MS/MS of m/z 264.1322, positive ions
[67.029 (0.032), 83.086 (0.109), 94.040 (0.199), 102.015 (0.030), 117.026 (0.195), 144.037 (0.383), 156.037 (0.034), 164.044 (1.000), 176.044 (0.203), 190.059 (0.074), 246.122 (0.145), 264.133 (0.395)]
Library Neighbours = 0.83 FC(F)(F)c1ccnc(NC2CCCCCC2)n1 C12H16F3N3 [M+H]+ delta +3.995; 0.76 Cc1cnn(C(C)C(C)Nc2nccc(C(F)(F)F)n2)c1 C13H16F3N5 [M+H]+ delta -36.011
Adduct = [M+H]+
Neutral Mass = 263.1245
Formula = C11H16F3N3O
Fragments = 246.122 C11H15F3N3+; 176.044 C6H5F3N3+; 164.044 C5H5F3N3+; 144.037 C5H4F2N3+; 94.040 C4H4N3+
Neutral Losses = H2O (water) to 246.122
Groups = alcohol, pyrimidine, trifluoromethyl
Smiles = N(c1nccc(C(F)(F)F)n1)C(CO)CC(C)C
Instrument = Bruker timsTOF Pro 2
Collision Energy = stepped 20/40/60 eV
Ccs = 158.1
